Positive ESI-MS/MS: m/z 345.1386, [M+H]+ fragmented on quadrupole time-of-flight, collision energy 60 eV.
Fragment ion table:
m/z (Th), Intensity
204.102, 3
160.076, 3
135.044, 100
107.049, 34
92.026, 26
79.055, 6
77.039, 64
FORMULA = C17H20N4O2S
SMILES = COc1ccc(C(=O)N2CCN(c3nc(C4CC4)ns3)CC2)cc1
NAME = 1-(3-cyclopropyl-1,2,4-thiadiazol-5-yl)-4-(4-methoxybenzoyl)piperazine
